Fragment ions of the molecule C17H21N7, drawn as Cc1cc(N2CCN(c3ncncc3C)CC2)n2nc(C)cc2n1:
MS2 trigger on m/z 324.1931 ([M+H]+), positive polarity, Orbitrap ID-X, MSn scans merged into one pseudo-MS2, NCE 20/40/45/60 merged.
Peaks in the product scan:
44.049 (4, C2H6N+), 65.038 (11), 66.034 (13, C4H4N+), 92.049 (4), 93.045 (6, C5H5N2+), 120.055 (4, C6H6N3+), 122.071 (3, C6H8N3+), 132.055 (2, C7H6N3+), 134.071 (3, C7H8N3+), 134.084 (2, C8H10N2+), 135.092 (8, C8H11N2+), 136.087 (25, C7H10N3+), 146.071 (3, C8H8N3+), 147.079 (3, C8H9N3+), 162.102 (100, C9H12N3+), 189.113 (19, C10H13N4+), 215.129 (4, C12H15N4+), 324.193 (60, C17H22N7+)
